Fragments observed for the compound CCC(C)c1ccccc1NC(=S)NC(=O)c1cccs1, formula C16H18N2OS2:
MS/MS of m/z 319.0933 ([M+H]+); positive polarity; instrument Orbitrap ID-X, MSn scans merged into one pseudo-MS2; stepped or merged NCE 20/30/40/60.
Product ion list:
strong (>30%): 128.0164 [C5H6NOS+] 110.9898 [C5H3OS+]
medium (5-30%): 319.0935 [C16H19N2OS2+] 180.9844 158.0964 150.1277 [C10H16N+] 143.0729 91.0542 [C7H7+] 85.0105 [C4H5S+] 82.9949 [C4H3S+] 44.0131 [CH2NO+]
